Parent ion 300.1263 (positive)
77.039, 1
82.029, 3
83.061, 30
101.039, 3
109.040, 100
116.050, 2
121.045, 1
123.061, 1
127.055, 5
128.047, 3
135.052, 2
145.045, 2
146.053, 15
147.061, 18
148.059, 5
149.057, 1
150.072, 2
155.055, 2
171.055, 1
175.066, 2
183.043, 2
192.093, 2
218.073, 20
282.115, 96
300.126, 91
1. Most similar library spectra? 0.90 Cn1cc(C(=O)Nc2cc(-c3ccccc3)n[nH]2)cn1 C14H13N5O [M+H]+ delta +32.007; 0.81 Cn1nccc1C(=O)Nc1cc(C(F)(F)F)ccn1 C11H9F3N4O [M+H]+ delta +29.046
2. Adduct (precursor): [M+H]+
3. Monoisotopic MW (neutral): 299.1182
4. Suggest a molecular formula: C15H14FN5O
5. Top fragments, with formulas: 282.115 C15H13FN5+; 218.073 C11H9FN3O+; 109.040 C5H5N2O+; 83.061 C4H7N2+
6. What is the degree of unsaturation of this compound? 11
7. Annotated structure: Cc1ccc(F)c(-c2cc(NC(=O)c3cnn(C)c3)[nH]n2)c1
8. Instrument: Bruker timsTOF Pro 2
9. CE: 20/40/60 eV combined
10. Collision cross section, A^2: 171.2
